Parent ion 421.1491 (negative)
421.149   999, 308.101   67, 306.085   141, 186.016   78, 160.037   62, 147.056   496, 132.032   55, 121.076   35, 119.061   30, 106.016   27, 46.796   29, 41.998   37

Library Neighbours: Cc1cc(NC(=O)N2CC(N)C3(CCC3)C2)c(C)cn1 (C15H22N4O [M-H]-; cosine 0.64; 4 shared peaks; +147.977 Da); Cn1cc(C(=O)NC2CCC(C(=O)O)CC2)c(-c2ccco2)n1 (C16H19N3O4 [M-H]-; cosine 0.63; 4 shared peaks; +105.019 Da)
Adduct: [M-H]-
Candidate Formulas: C20H21F3N4O3 (-0.5 ppm), C17H25ClF6N2O (+1.0 ppm), C13H27FN2O12 (+3.7 ppm), C17H30N2O6S2 (+4.4 ppm); 96 CHNOPSFCl formulas within 5 ppm
Formula: C20H21F3N4O3
Smiles: O=C(Cn1nc(C(=O)N2CCOCC2)cc1C1CC1)Nc1cccc(C(F)(F)F)c1
Instrument: Orbitrap ID-X
Collision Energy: merged NCE 20/45/60
